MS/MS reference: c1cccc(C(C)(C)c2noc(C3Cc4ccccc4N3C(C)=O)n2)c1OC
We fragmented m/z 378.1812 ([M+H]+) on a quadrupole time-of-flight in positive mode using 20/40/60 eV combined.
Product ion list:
strong (>30%): 91.055 118.066 121.066 149.097 174.092 191.119
medium (5-30%): 160.077 188.072 335.163 378.182
